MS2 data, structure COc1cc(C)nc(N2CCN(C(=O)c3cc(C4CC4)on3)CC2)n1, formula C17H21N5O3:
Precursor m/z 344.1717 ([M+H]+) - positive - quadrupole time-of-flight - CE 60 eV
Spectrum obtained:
83.0255 17 C3H3N2O+
83.0617 26 C4H7N2+
84.0456 27 C4H6NO+
123.0563 93 C6H7N2O+
135.0561 30 C7H7N2O+
136.0402 34 C7H6NO2+
140.0829 72 C6H10N3O+
150.0669 24 C7H8N3O+
152.0830 46 C7H10N3O+
164.0826 38 C8H10N3O+
166.0986 100 C8H12N3O+
178.0984 24 C9H12N3O+
